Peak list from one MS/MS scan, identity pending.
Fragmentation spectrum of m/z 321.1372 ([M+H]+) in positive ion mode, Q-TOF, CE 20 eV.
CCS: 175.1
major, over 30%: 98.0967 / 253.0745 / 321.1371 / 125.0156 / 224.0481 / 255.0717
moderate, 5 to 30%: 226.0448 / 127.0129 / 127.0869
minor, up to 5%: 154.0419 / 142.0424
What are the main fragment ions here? 253.0745 C12H14ClN2O2+; 224.0481 C11H11ClNO2+; 127.0869 C6H11N2O+; 125.0156 C7H6Cl+; 98.0967 C6H12N+. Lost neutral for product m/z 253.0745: C5H8. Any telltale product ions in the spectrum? 125.0156 = chlorobenzyl. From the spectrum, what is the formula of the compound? C17H21ClN2O2. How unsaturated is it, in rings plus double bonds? 8. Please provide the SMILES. O=C(NCc1ccccc1Cl)C1CC(=O)N(C2CCCC2)C1.
